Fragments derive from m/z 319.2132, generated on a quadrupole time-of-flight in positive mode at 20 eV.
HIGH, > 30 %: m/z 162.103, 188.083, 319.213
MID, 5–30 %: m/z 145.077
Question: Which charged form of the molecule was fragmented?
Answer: [M+H]+
Question: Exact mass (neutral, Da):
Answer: 318.2056
Question: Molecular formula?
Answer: C17H26N4O2
Question: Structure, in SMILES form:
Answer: COC(CNC(=O)NCc1cn2c(C)cccc2n1)C(C)(C)C
